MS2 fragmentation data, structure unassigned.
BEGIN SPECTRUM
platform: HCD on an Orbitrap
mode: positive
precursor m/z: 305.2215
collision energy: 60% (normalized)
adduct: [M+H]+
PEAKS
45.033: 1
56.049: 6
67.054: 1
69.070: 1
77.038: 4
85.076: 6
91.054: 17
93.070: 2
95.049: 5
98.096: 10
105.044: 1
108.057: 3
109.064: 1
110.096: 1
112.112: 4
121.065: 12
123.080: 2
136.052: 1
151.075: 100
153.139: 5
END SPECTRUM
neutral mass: 304.2151
precursor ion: C18H29N2O2+
fragments: 151.075 C9H11O2+, 121.065 C8H9O+, 98.096 C6H12N+, 91.054 C7H7+, 56.049 C3H6N+
diagnostic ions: 91.054 = benzyl/tropylium; 77.038 = phenyl
formula: C18H28N2O2
rdbe: 6
groups: methoxy, tertiary amine, benzene ring, piperazine
smiles: COc1cc(CN2CCN(C3CCCC3)CC2)cc(OC)c1
